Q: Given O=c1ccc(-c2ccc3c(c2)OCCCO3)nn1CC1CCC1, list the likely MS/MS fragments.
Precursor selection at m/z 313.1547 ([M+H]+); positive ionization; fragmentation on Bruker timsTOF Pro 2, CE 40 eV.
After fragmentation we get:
#m/z (Th)	height	Ion
245.0926	100	C13H13N2O3+
217.0613	15	C11H9N2O3+
204.0536	19	C10H8N2O3+
189.0662	8	C10H9N2O2+
187.0507	10	C10H7N2O2+
176.0611	7
175.0506	7	C9H7N2O2+
165.0789	10
159.0557	12	C9H7N2O+
147.0554	7	C8H7N2O+
131.0589	6	C8H7N2+
Ion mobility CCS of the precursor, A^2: 179.8
